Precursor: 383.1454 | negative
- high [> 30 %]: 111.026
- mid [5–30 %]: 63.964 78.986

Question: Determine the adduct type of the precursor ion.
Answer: [M-H]-
Question: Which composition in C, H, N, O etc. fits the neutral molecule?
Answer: C18H25FN2O4S
Question: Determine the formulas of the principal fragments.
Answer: 78.986 CH3O2S-; 63.964 O2S-
Question: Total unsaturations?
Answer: 7
Question: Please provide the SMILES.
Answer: CS(=O)(=O)CC1(CNC(=O)N2CCC(Oc3ccc(F)cc3)CC2)CC1
Question: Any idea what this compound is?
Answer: 4-(4-fluorophenoxy)-N-{[1-(methanesulfonylmethyl)cyclopropyl]methyl}piperidine-1-carboxamide
Question: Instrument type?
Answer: Bruker timsTOF Pro 2
Question: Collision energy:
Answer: 60 eV
Question: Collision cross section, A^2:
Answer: 197.1
